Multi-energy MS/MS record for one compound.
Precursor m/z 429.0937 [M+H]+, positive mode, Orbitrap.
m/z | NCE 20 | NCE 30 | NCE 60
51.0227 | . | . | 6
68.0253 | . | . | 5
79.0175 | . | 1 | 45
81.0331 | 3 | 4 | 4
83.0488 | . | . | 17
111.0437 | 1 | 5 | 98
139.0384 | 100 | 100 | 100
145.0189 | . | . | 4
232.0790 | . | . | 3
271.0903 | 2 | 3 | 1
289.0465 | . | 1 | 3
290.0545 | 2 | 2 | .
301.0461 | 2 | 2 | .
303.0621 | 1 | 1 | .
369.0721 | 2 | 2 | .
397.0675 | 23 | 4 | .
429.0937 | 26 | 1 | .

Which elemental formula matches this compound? C21H20N2O4S2
Best-matching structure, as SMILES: COC(=O)c1ccc(CSc2nc3c(c(=O)n2-c2cc(C)cc(C)c2)SCC3)o1
